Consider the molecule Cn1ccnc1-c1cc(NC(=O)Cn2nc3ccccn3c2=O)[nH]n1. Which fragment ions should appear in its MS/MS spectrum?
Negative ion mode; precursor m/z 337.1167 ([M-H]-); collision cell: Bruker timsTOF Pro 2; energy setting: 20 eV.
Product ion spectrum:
# large [>30%]
188.058 337.117
# medium [5-30%]
217.082 162.079 294.112
# small [<5%]
243.061 134.036
